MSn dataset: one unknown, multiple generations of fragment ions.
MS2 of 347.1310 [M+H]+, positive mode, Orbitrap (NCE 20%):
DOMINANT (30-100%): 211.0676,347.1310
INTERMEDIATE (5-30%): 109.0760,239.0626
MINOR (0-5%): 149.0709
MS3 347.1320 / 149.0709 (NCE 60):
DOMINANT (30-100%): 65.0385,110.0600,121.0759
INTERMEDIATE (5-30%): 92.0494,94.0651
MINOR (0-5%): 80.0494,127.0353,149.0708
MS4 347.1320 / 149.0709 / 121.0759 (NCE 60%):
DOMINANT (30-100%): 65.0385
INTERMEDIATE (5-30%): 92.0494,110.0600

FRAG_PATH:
C17H17F2N4O2+, minus C9H8F2N2O gives C8H9N2O+, minus CO gives C7H9N2+
Best-fit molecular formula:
C17H16F2N4O2
Connectivity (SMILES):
Cc1ccnc(NC(=O)CN2CCN(c3ccc(F)c(F)c3)C2=O)c1
